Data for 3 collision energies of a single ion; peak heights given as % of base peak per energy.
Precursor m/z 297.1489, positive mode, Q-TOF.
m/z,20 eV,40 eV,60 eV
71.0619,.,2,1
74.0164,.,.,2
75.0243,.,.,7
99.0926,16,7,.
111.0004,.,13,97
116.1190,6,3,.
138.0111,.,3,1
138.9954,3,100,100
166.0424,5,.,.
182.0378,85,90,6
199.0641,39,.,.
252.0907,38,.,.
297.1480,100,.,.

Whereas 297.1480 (C14H22ClN4O+) is the most intense fragment under gentle conditions, 138.9954 (C7H4ClO+) prevails under harsh ones.
Q: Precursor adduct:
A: [M+H]+
Q: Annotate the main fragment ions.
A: 252.0907 C12H15ClN3O+, 182.0378 C9H9ClNO+, 138.9954 C7H4ClO+, 111.0004 C6H4Cl+, 99.0926 C5H11N2+
Q: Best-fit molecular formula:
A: C14H21ClN4O
Q: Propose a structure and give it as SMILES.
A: CCNC(=NCCNC(=O)c1ccc(Cl)cc1)NCC
